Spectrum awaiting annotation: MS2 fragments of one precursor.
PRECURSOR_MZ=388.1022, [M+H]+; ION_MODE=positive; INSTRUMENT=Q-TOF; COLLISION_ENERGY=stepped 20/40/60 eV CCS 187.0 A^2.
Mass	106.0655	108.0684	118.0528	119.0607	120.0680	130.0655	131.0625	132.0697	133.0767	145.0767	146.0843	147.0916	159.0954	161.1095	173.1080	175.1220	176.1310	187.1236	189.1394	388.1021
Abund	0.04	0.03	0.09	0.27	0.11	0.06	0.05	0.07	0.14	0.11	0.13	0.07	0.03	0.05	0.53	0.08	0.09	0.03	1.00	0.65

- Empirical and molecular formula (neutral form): C19H22BrN3O
- What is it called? N-(4-bromophenyl)-2-{[2-(piperidin-1-yl)phenyl]amino}acetamide
- Identify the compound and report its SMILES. O=C(CNc1ccccc1N1CCCCC1)Nc1ccc(Br)cc1
